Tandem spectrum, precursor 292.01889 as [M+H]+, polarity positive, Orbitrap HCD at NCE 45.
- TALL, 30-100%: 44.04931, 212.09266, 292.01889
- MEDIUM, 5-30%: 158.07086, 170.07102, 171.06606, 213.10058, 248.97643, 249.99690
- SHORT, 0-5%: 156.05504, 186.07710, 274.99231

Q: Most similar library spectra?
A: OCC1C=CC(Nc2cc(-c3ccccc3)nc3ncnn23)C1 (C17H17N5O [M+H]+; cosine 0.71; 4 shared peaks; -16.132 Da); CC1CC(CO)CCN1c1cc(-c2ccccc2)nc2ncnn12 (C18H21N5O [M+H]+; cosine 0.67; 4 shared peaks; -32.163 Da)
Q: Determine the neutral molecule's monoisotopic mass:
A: 291.0120
Q: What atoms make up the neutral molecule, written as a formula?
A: C11H10BrN5
Q: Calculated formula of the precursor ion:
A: C11H11BrN5+
Q: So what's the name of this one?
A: brimonidine
Q: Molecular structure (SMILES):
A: Brc1c(NC2=NCCN2)ccc2nccnc12
